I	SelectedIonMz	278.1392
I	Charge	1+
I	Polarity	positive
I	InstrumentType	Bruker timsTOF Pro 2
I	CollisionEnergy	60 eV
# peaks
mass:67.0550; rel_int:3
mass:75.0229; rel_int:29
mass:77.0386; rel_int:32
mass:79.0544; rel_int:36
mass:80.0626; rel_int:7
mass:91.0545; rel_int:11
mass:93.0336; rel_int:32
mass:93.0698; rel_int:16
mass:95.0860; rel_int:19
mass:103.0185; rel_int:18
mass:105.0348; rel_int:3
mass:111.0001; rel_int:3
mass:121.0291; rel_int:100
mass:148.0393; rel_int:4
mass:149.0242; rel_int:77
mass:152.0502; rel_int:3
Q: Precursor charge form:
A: [M+H]+
Q: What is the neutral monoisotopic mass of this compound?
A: 277.1314
Q: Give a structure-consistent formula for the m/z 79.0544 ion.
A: C6H7+
Q: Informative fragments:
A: 77.0386 = phenyl
Q: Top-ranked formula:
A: C15H19NO4
Q: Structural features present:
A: carboxylic acid, amide, benzene ring
Q: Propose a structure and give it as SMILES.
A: CCC1CC(NC(=O)c2ccc(C(=O)O)cc2)CCO1
